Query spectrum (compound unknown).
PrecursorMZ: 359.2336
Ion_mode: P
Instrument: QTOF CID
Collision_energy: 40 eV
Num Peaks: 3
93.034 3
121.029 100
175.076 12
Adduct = [M+H]+
Neutral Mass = 358.2256
Precursor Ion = C21H31N2O3+
Fragments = 175.076 C11H11O2+, 121.029 C7H5O2+, 93.034 C6H5O+
Formula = C21H30N2O3
Smiles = CC1CN(C2CCOCC2)CCN1C(=O)c1ccc(OCC2CC2)cc1
